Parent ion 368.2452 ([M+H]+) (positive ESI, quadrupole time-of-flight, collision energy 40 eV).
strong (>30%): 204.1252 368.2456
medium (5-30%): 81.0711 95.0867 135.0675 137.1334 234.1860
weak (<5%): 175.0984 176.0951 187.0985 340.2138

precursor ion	C21H30N5O+
formula	C21H29N5O
rdbe	10
smiles	O=C(C1CCCC2CCCCC21)N1CCC(Nc2ccc3nccn3n2)C1
